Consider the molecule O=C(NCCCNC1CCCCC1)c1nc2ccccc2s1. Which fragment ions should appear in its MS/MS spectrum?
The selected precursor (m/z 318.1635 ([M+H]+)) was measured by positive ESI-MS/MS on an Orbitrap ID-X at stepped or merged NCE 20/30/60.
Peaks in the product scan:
m/z: 55.054; 83.085; 101.071; 136.021; 146.060; 155.118; 161.017; 162.001; 183.149; 191.027; 199.086; 219.059; 236.085; 318.163
rel. int.: 11; 5; 5; 9; 7; 2; 3; 9; 10; 36; 6; 92; 3; 100
ion: C4H7+; C6H11+; C4H9N2O+; C7H6NS+; -; C8H15N2O+; C8H5N2S+; C8H4NOS+; C10H19N2O+; C9H7N2OS+; -; C11H11N2OS+; C11H14N3OS+; C17H24N3OS+
